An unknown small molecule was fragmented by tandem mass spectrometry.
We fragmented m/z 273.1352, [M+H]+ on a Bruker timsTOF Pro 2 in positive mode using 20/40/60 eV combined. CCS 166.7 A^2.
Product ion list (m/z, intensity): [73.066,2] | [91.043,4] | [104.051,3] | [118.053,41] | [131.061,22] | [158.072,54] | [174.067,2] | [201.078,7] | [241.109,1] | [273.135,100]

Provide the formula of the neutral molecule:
C14H16N4O2
SMILES:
COC(C)(C)c1nc(Cn2cnc3ccccc32)no1
Exam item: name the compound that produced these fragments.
1-{[5-(2-methoxypropan-2-yl)-1,2,4-oxadiazol-3-yl]methyl}-1H-1,3-benzodiazole
